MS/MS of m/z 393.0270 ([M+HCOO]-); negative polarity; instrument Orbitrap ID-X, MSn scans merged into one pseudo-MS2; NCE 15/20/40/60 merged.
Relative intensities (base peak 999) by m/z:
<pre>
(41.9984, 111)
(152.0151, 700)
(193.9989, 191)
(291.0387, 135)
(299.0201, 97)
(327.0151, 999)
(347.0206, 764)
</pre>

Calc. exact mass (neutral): 348.0289. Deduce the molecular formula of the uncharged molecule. C14H9ClF4N2O2. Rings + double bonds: 9. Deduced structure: c1(C(F)(F)F)cc(NC(=O)Nc2ccc(O)cc2F)ccc1Cl.
